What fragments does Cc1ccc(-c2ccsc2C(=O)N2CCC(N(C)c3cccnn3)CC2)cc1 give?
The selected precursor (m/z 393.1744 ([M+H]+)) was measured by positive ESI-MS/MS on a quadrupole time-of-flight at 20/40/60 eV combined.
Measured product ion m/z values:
LARGE, > 30 %: 173.0425 / 201.0377 / 393.1751. MEDIUM, 5–30 %: 129.0705 / 219.1247. SMALL, ≤ 5 %: 110.0720 / 128.0625 / 158.0190 / 171.0269 / 172.0346.
Ion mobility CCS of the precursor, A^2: 191.2
